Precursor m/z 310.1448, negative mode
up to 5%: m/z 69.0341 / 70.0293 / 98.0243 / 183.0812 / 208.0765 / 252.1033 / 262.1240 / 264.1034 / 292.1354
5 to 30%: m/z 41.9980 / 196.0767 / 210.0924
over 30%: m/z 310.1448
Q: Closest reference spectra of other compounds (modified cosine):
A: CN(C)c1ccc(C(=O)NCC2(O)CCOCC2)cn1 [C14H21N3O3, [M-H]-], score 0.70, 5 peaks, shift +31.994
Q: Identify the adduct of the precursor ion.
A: [M-H]-
Q: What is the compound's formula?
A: C19H21NO3
Q: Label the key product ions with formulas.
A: 262.1240 C18H16NO-, 252.1033 C16H14NO2-, 210.0924 C14H12NO-, 196.0767 C13H10NO-, 41.9980 CNO-
Q: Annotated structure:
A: C1COCCC1(O)CNC(=O)c1ccc(-c2ccccc2)cc1
Q: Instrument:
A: Orbitrap ID-X
Q: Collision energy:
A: stepped or merged NCE 20/45/60
